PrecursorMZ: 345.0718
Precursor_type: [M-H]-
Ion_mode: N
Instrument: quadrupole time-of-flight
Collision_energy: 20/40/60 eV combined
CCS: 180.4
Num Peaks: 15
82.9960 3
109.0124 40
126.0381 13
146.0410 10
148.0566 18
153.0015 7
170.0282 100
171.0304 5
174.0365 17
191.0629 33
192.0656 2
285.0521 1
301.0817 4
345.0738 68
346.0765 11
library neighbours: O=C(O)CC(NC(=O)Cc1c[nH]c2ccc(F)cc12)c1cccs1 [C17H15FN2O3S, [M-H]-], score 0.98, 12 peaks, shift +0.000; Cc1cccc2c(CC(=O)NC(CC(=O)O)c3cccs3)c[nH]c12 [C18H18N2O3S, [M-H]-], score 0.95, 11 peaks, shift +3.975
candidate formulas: C12H18F3O6P (-0.7 ppm), C17H15FN2O3S (+1.0 ppm), C12H18N4O4S2 (+6.2 ppm), C15H14F4N2OS (+8.0 ppm), C10H16F2N2O9 (-9.6 ppm); 111 CHNOPSFCl formulas within 10 ppm
formula: C17H15FN2O3S
smiles: c1c(F)ccc2c(CC(=O)NC(CC(=O)O)c3cccs3)c[nH]c12
name: 3-[2-(6-fluoro-1H-indol-3-yl)acetamido]-3-(thiophen-2-yl)propanoic acid
